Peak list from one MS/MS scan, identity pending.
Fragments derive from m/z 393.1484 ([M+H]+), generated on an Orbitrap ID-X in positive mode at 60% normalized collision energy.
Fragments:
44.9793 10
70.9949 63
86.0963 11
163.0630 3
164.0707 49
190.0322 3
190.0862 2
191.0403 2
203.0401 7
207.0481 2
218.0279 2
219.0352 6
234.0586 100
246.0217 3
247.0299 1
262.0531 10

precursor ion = C19H25N2O5S+
diagnostic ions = 86.0963 = leucine/isoleucine immonium
formula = C19H24N2O5S
groups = carboxylic acid, amide, methoxy, benzene ring, thiazole
smiles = COc1cccc(-c2nc(CC(=O)NC(CC(C)C)C(=O)O)cs2)c1OC
